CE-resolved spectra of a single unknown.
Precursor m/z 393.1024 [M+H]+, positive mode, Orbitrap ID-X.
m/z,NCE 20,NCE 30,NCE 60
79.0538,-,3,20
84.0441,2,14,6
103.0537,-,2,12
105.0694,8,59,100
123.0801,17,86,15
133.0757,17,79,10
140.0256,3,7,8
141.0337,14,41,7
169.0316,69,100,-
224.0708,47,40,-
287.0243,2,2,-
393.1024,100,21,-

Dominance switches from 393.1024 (C19H22ClN2O3S+) to 105.0694 (C8H9+) across the collision energy range.
FRAGMENTS	169.0316 C8H9O2S+, 141.0337 C10H5O+, 105.0694 C8H9+, 103.0537 C8H7+, 84.0441 C4H6NO+, 79.0538 C6H7+
FORMULA	C19H21ClN2O3S
SMILES	Cc1ccc(S(=O)(=O)NCC2CC(=O)N(c3ccc(Cl)cc3)C2)c(C)c1
